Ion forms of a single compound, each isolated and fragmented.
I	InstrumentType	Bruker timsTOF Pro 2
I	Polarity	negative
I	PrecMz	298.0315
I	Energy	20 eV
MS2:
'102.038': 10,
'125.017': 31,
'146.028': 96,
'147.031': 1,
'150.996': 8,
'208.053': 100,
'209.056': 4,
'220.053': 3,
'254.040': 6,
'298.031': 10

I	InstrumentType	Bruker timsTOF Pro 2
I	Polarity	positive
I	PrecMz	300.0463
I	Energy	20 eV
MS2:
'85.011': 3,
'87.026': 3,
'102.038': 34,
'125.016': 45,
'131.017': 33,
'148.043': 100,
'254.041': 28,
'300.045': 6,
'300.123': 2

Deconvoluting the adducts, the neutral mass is 299.0388 from 298.0315 as [M-H]-; 299.0390 from 300.0463 as [M+H]+.
- what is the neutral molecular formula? C13H14ClNO3S
- MS2 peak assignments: from the [M-H]- precursor, 208.053 C11H11ClNO-, 150.996 C8H4ClO-, 146.028 C5H8NO2S-, 125.017 C7H6Cl-, 102.038 C4H8NS-
- Inferred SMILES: O=C(Cc1cccc(Cl)c1)NC1(C(=O)O)CCSC1
